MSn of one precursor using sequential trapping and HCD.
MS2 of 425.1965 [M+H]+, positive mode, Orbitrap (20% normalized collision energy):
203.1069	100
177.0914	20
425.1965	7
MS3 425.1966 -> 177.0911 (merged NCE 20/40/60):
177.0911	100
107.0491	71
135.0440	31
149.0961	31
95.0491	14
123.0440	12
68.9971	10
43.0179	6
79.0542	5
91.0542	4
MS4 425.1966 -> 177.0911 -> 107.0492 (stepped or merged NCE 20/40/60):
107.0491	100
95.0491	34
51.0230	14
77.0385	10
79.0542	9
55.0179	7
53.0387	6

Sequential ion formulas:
C25H29O6+ -(C14H16O4)-> C11H13O2+ -(C4H6O)-> C7H7O+
Elemental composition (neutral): C25H28O6. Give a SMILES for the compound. COc1c(CC(=O)c2cc3c(cc2O)OC(C)(C)C(O)C3)ccc2c1C=CC(C)(C)O2. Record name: Dihydromunduletone.
